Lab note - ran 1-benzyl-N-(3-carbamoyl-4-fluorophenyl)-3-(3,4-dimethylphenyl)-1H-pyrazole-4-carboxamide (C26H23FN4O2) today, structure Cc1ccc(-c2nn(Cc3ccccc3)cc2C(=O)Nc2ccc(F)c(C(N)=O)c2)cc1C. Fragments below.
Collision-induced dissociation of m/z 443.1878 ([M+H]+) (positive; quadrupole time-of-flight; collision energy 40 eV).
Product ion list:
91.0553	100
185.1086	5
199.0877	29
263.1553	9
289.1350	17
336.1152	6	C19H15FN3O2+
426.1639	5	C26H21FN3O2+
